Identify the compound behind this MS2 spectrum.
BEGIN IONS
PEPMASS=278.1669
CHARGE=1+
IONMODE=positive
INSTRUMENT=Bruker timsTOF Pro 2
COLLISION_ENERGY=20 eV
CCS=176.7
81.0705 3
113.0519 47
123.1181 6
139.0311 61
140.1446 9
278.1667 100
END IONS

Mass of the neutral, [M+H]+ basis: 278.1669 - 1.0073 = 277.1596 Da
Considering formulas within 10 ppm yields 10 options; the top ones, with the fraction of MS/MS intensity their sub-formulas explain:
C17H24ClN -0.4 ppm, 63%
C15H20FN3O +2.1 ppm, 100%
C18H19N3 +6.2 ppm, 63%
Peak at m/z 113.0519: consistent with C5H6FN2+ from C15H20FN3O, impossible for C18H19N3.
Scoring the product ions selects C15H20FN3O (mass error +2.1 ppm, RDBE 7).
Annotated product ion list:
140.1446 C9H18N+, loss of C6H3FN2O
139.0311 C6H4FN2O+, loss of C9H17N
123.1181 C9H15+, loss of C6H6FN3O
113.0519 C5H6FN2+, loss of C10H15NO
81.0705 C6H9+, loss of C9H12FN3O
The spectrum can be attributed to rac-1-[(1R,3S)-3-cyclopropylcyclohexyl]-3-(5-fluoropyridin-3-yl)urea, C15H20FN3O, N(C(=O)NC1CCCC(C2CC2)C1)c1cncc(F)c1.
